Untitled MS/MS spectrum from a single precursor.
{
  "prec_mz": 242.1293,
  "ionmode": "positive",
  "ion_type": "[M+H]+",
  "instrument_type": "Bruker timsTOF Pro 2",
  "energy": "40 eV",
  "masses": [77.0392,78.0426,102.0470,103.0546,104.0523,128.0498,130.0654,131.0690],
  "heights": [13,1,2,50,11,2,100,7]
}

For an [M+H]+ ion, the uncharged species has mass 242.1293 - 1.0073 = 241.1220 Da.
Elemental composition C14H15N3O (+2.1 ppm, RDBE 9), picked from 10 formulas within 10 ppm.
Assign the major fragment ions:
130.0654 C9H8N+, loss of C5H8N2O
103.0546 C8H7+, loss of C6H9N3O
77.0392 C6H5+, loss of C8H11N3O; phenyl
Fragment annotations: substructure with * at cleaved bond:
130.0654 *Cc1ccc(C#N)c(C)c1
103.0546 *Cc1ccc(*)c(C)c1
The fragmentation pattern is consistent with Cc1cc(CNCc2ccc(C#N)c(C)c2)no1, formula C14H15N3O.
